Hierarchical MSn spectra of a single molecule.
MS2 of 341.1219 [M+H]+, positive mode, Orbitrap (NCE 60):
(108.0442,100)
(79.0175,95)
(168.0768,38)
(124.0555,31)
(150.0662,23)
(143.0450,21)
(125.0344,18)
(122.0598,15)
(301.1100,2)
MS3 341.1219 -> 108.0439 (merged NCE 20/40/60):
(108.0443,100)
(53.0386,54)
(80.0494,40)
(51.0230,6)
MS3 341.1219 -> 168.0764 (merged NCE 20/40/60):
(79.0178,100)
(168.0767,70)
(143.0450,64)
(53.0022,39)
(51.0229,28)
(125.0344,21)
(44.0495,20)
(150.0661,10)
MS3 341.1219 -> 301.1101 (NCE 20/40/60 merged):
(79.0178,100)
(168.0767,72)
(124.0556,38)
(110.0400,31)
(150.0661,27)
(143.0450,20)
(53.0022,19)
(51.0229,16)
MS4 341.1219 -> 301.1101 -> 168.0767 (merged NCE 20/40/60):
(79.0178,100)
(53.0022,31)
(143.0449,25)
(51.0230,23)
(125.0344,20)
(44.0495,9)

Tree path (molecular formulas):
C15H16F3N4O2+ -(C9H10F3N3O)-> C6H6NO+
C15H16F3N4O2+ -(F2H2)-> C15H14FN4O2+
FORMULA: C15H15F3N4O2
SMILES: C(Cc1ccc(=O)[nH]c1)C(=O)N1CCn2nc(C(F)(F)F)cc2C1
